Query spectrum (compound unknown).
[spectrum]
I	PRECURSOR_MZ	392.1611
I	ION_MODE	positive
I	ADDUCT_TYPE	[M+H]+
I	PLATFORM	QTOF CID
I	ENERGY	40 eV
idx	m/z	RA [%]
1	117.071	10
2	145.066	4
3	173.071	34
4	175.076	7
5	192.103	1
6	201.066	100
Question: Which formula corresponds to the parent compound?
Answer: C22H21N3O4
Question: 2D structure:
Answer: O=C(CCc1nc2ccccc2c(=O)[nH]1)N1CCCC1c1ccc2c(c1)OCO2
